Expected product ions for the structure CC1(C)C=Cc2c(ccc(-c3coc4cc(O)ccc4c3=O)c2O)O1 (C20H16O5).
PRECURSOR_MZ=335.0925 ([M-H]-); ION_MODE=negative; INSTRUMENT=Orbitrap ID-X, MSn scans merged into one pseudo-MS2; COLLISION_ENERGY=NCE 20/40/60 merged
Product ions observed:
41.0031, 5 <C2HO->
65.0032, 3
91.0188, 14 <C6H3O->
135.0084, 7
183.0445, 3
199.0399, 3
199.0762, 15
261.0554, 3 <C17H9O3->
291.1023, 6 <C19H15O3->
305.0453, 7 <C18H9O5->
319.0605, 4 <C19H11O5->
335.0923, 100 <C20H15O5->
